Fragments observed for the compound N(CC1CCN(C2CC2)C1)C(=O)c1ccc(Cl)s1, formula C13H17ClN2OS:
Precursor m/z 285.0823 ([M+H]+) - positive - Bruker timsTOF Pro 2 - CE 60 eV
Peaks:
# ProductMz;Abundance
72.9844;21
82.0656;2
116.9563;18
130.9717;2
144.9514;100
CCS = 161.3
